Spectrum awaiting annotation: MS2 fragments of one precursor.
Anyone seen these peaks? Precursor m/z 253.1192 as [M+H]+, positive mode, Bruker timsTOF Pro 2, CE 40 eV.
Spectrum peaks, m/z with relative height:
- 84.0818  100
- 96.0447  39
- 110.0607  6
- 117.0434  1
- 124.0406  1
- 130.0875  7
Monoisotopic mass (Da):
252.1110
Identify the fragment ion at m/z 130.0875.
C6H12NO2+
Which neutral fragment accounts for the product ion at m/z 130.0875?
C6H5NO2
Predicted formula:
C12H16N2O4
List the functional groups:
carboxylic acid, amide, piperidine
Annotation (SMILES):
C1CCC(C(=O)O)N(C(=O)Cc2cc(C)on2)C1
